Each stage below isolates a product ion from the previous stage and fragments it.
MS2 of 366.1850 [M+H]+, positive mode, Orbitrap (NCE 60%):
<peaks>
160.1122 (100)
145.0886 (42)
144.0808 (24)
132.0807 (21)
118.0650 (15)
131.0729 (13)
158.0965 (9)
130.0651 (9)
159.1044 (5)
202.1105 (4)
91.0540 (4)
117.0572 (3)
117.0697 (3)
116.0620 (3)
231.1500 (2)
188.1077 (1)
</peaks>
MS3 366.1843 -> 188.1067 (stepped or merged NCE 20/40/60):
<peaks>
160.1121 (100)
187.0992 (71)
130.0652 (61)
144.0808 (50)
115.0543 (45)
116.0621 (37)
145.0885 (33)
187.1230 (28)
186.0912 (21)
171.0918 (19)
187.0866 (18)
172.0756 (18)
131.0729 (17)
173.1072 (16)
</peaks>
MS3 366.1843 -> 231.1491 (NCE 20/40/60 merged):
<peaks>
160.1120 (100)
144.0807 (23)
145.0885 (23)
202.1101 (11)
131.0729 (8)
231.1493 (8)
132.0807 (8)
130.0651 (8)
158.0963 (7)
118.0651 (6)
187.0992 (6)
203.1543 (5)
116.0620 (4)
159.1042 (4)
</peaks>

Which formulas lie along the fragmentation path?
C18H28N3O3S+ -(C6H14N2O2S)-> C12H14NO+
C18H28N3O3S+ -(C4H9NO2S)-> C14H19N2O+
Formula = C18H27N3O3S
Smiles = CN(C)c1ccc(C2(C(=O)NCCN3CCS(=O)(=O)CC3)CC2)cc1
